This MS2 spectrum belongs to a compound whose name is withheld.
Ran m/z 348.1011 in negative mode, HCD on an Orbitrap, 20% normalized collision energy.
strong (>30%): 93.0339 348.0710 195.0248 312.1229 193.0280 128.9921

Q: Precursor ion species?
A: [M+Cl]-
Q: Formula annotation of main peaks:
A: 312.1229 C18H18NO4-, 93.0339 C6H5O-
Q: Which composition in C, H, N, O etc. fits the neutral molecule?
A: C18H19NO4
Q: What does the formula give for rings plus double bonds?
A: 10
Q: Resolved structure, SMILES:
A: CCOC(=O)c1cccc(NC(=O)CCOc2ccccc2)c1
Q: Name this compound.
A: ethyl 3-(3-phenoxypropanoylamino)benzoate
